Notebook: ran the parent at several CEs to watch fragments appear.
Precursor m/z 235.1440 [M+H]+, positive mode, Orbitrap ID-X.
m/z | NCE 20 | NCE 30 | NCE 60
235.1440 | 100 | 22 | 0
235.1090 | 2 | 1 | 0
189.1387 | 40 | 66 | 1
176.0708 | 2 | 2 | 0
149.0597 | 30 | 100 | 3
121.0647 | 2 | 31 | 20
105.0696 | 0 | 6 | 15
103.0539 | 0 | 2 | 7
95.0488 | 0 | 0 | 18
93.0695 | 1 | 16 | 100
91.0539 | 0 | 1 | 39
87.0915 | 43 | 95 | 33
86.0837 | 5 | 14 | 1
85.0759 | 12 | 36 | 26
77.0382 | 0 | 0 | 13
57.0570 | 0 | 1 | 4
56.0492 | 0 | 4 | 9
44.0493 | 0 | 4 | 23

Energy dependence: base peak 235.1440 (C13H19N2O2+) at low CE -> 93.0695 (C7H9+) at high CE.
1. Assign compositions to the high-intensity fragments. 189.1387 C12H17N2+; 149.0597 C9H9O2+; 121.0647 C8H9O+; 105.0696 C8H9+; 93.0695 C7H9+; 91.0539 C7H7+; 87.0915 C4H11N2+; 86.0837 C4H10N2+
2. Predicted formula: C13H18N2O2
3. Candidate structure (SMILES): Cc1cccc(C(C(=O)O)N2CCNCC2)c1
